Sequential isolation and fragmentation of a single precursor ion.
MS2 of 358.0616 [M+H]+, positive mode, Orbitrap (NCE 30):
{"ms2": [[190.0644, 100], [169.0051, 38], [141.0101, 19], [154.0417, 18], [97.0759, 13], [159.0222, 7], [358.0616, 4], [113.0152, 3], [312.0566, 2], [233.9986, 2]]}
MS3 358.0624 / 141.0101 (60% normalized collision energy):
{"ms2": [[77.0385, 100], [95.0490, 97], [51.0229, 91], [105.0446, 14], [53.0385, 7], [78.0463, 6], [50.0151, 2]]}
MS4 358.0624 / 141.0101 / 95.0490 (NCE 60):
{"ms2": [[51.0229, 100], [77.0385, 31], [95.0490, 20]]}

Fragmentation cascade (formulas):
C14H17ClN3O4S+, minus C7H11N3O3S gives C7H6ClO+
Formula: C14H16ClN3O4S
Smiles: Cc1cnn(C)c1S(=O)(=O)N(C)C(C(=O)O)c1ccccc1Cl
